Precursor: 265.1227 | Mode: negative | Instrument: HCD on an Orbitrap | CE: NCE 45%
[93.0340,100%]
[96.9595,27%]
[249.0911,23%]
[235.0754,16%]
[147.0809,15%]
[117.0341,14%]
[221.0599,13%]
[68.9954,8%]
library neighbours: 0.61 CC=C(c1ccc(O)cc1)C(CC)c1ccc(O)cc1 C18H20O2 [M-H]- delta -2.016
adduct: [M-H]-
formula: C18H18O2
fragments: 249.0911 C17H13O2-; 235.0754 C16H11O2-; 117.0341 C8H5O-; 93.0340 C6H5O-
class: Phenylpropanoids and polyketides > Stilbenes
name: dienestrol
smiles: CC=C(C(=CC)c1ccc(O)cc1)c1ccc(O)cc1
